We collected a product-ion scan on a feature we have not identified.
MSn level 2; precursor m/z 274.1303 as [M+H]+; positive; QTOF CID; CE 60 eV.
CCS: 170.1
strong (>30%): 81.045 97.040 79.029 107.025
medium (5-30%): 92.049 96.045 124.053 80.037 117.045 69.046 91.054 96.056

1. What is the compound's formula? C13H15N5O2
2. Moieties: amide, pyrimidine
3. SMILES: Cc1nc(C(C)(NC(=O)c2cncnc2)C2CC2)no1
